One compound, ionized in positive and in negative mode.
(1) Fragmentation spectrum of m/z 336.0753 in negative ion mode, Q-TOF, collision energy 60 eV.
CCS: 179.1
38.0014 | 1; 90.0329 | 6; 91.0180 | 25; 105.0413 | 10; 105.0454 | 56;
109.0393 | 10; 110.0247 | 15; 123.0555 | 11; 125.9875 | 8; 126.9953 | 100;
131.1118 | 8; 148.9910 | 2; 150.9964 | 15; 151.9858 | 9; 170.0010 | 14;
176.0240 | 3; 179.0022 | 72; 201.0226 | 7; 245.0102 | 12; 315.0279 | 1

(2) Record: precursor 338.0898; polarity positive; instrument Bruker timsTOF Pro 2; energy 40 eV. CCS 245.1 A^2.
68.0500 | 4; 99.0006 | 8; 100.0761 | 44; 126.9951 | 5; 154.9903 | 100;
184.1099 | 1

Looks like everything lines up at 337.0826 from 336.0753 as [M-H]-, 337.0825 from 338.0898 as [M+H]+ neutral.
Which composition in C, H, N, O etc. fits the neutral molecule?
C15H16ClN3O4
Write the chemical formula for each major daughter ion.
from the [M+H]+ precursor, 154.9903 C7H4ClO2+; 126.9951 C6H4ClO+; 100.0761 C5H10NO+; 99.0006 C5H4Cl+; 68.0500 C4H6N+
Top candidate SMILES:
COC1CC(c2nc(C)no2)N(C(=O)c2ccc(Cl)cc2O)C1
